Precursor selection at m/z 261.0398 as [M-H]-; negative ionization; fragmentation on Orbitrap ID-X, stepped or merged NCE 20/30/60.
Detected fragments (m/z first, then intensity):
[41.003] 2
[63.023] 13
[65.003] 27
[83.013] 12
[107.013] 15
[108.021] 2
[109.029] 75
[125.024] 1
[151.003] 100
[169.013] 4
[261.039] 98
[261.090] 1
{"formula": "C13H10O6", "smiles": "O=C(c1ccc(O)c(O)c1)c1c(O)cc(O)cc1O", "name": "Maclurin", "main_genus": "Garcinia"}
